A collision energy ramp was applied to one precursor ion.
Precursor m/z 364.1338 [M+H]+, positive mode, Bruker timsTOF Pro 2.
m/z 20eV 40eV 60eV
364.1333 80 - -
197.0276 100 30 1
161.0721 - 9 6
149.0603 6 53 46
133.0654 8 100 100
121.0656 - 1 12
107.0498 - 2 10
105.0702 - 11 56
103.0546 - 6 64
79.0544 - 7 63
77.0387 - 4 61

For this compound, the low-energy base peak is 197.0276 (C9H9O3S+) and the high-energy base peak is 133.0654 (C9H9O+).
What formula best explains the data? C17H21N3O4S
Connectivity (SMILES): O1c2ccc(S(=O)(=O)Nc3nnc(CC4CCCC4)o3)cc2CC1C
Name: N-[5-(cyclopentylmethyl)-1,3,4-oxadiazol-2-yl]-2-methyl-2,3-dihydro-1-benzofuran-5-sulfonamide
